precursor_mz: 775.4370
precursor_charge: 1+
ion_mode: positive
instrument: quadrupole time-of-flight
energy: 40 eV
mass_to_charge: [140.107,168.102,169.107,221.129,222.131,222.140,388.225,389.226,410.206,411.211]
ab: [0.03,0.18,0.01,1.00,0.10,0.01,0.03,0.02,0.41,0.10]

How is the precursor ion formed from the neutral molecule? [2M+H]+
Suggest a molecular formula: C21H29N3O4
Label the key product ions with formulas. 221.129 C12H17N2O2+; 168.102 C9H14NO2+
SMILES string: CC(NC(=O)C1CCCC1)C(=O)Nc1ccc(CC(=O)N2CCOCC2)cc1
Structure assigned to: 2-(cyclopentylformamido)-N-{4-[2-(morpholin-4-yl)-2-oxoethyl]phenyl}propanamide
